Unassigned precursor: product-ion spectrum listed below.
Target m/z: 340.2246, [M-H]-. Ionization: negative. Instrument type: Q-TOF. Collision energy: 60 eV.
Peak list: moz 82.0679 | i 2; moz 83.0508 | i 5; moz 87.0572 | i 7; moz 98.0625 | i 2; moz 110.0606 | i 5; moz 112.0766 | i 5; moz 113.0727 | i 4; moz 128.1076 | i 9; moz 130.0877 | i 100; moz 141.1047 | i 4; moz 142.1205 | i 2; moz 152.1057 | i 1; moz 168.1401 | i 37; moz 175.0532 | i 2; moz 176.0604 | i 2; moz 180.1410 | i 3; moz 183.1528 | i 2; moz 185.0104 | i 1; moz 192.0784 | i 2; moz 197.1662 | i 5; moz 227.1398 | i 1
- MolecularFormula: C17H31N3O4
- What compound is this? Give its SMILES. CCN(CC)C(=O)N1CCCC(C(=O)NC(C(=O)O)C(C)(C)C)C1
